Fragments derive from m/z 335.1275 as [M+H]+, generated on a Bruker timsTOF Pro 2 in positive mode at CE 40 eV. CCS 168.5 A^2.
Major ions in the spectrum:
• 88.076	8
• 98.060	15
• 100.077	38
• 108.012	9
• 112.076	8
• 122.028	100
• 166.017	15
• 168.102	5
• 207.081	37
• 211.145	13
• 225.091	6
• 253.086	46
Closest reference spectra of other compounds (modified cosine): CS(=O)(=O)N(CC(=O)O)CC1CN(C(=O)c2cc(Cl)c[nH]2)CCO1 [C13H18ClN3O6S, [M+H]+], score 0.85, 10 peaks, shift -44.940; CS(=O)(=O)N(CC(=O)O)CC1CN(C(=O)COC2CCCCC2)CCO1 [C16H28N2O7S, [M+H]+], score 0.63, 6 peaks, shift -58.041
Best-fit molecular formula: C13H22N2O6S
Assign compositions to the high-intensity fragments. 253.086 C8H17N2O5S+; 207.081 C7H15N2O3S+; 122.028 C3H8NO2S+; 100.077 C5H10NO+; 98.060 C5H8NO+
Which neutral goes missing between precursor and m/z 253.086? C5H6O
Hallmark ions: 100.077 = methylene-morpholinium
Any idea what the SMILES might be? CS(=O)(=O)N(CC(=O)O)CC1CN(C(=O)CC2CC2)CCO1
Compound: 2-(N-{[4-(2-cyclopropylacetyl)morpholin-2-yl]methyl}methanesulfonamido)acetic acid
